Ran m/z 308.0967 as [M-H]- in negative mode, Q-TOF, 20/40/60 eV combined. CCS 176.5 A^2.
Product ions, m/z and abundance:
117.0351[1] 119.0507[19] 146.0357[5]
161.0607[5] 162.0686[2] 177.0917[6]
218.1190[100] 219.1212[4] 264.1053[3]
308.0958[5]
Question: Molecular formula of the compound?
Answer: C15H19NO4S
Question: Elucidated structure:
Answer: COc1ccc(CCC(=O)NC2(C(=O)O)CCSC2)cc1
